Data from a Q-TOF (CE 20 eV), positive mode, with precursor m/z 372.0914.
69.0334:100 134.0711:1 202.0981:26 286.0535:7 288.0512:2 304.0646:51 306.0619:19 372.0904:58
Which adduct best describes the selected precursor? [M+H]+. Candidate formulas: C19H15ClFN3O2 (+1.2 ppm), C10H19FN5O5PS (+3.4 ppm), C10H22ClF3N3O2PS (+8.2 ppm), C19H14FNO6 (+9.7 ppm); 131 CHNOPSFCl formulas within 10 ppm. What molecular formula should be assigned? C19H15ClFN3O2. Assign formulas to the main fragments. 304.0646 C15H12ClFN3O+; 286.0535 C15H10ClFN3+. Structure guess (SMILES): O=C(Cc1c(F)cccc1Cl)Nc1cccc(-c2noc(C3CC3)n2)c1.
